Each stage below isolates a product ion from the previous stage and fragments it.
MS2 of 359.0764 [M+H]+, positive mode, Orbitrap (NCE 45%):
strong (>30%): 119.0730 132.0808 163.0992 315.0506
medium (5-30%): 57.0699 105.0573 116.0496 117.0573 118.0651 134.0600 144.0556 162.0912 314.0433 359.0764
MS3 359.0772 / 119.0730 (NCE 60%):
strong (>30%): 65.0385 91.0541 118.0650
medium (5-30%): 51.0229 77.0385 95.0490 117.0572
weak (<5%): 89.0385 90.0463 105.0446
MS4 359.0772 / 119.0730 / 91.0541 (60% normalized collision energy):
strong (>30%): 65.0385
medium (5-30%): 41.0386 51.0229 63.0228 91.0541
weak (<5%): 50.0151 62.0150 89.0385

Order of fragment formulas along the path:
C16H15ClF3N2O2+, minus C8H6ClF3NO2 gives C8H9N+, minus CH2N gives C7H7+
{"formula": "C16H14ClF3N2O2", "smiles": "FC(F)(F)c1cnc(Oc2ccc(N3CCOCC3)cc2)c(Cl)c1"}
